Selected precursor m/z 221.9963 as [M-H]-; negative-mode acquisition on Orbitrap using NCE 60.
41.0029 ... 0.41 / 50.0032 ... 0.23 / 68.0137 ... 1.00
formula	C10H6ClNO3
precursor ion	C10H5ClNO3-
fragments	68.0137 C3H2NO-; 50.0032 C3N-
smiles	O=C(O)c1conc1-c1ccc(Cl)cc1
